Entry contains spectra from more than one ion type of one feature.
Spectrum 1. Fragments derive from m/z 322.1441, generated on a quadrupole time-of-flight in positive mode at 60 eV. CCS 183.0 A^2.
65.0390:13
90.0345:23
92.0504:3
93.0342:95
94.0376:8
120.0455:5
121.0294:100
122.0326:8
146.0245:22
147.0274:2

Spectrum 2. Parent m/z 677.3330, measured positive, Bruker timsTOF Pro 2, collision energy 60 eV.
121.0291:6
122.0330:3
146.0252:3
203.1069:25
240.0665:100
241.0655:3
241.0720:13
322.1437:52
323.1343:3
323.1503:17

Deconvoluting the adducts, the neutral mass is 338.1634 from 322.1441 as [M+H-NH3]+, 338.1629 from 677.3330 as [2M+H]+.
Elemental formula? C20H22N2O3. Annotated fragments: from the [M+H-NH3]+ precursor, 146.0245 C8H4NO2+, 121.0294 C7H5O2+, 93.0342 C6H5O+, 90.0345 C6H4N+, 65.0390 C5H5+. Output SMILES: O=C(Nc1ccccc1C(N)=O)c1cccc(OC2CCCCC2)c1.
